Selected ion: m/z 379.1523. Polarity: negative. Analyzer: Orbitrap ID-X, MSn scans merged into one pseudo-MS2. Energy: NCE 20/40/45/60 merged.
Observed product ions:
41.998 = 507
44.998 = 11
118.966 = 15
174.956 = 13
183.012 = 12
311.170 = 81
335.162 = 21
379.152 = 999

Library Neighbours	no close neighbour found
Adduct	[M-H]-
Neutral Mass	380.1597
Formula	C19H20N6O3
Fragments	41.998 CNO-
Smiles	O=C(c1cccc(-c2noc(=O)[nH]2)c1)N1CCC(c2nnc3n2CCC3)CC1
